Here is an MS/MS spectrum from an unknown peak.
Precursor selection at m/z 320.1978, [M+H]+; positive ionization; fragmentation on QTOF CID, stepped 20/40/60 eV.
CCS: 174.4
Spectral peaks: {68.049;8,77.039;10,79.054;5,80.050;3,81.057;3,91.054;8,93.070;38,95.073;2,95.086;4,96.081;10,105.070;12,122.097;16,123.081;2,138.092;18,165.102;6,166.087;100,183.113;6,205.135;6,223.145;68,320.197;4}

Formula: C17H25N3O3
Smiles: CCC(NC(=O)N1CC2CC3CC2C1C3O)c1c(C)noc1C
